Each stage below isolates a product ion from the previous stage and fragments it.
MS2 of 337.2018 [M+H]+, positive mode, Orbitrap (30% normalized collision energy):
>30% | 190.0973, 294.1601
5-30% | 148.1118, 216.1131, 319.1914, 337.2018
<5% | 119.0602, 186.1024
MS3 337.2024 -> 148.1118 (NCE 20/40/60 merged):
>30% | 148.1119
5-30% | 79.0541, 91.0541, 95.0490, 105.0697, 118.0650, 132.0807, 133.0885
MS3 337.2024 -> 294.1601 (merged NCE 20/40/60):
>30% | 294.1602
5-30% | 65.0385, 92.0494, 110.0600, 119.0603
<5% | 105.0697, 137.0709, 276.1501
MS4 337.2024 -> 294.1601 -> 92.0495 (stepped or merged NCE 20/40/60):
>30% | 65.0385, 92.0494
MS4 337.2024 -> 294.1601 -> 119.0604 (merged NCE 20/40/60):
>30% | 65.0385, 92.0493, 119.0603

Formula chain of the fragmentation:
C20H25N4O+ -(C10H11N3O)-> C10H14N+
C20H25N4O+ -(C2H5N)-> C18H20N3O+ -(C11H13NO)-> C7H7N2+
Formula: C20H24N4O. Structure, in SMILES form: O=C(c1cc(C2CC2)ncn1)N1CCN(c2cc(C)ccc2C)CC1.
